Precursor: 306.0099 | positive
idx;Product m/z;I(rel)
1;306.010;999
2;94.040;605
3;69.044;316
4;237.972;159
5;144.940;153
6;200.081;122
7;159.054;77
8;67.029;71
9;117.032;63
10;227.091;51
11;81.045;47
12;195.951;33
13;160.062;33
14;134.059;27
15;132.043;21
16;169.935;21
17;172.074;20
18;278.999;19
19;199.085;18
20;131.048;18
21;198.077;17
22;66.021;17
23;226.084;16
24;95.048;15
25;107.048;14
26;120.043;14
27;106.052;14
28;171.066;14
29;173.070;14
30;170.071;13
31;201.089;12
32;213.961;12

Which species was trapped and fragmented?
[M+H]+
Give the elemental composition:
C10H8BrN7
Peak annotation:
237.972 C7H5BrN5+, 159.054 C7H5N5+, 69.044 C3H5N2+
Is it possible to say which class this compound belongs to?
Pyrimidines and pyrimidine derivatives
Annotation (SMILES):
Nc1nc(-n2cccn2)nc(-n2cccn2)c1Br
Library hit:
Taminadenant
Which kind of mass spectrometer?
Orbitrap ID-X
Collision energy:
NCE 20/45/60 merged
